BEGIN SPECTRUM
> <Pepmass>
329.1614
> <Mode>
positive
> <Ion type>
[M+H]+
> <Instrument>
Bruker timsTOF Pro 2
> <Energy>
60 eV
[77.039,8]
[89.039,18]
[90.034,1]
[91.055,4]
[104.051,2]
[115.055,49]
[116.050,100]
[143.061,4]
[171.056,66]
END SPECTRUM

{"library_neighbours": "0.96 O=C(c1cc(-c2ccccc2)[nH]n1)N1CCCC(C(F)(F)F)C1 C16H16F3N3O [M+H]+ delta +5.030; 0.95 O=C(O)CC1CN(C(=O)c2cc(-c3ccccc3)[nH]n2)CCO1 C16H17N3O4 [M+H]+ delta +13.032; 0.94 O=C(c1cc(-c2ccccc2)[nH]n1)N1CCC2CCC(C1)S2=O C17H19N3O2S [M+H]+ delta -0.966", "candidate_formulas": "C17H20N4O3 (+1.8 ppm), C15H22F2N4S (+2.4 ppm), C14H27ClF2N2S (-3.1 ppm), C17H20F4N2 (-6.5 ppm), C10H25FN6OS2 (+7.9 ppm); 45 CHNOPSFCl formulas within 10 ppm", "formula": "C17H20N4O3", "name": "ethyl 4-(5-phenyl-1H-pyrazole-3-carbonyl)piperazine-1-carboxylate", "smiles": "CCOC(=O)N1CCN(C(=O)c2cc(-c3ccccc3)[nH]n2)CC1"}
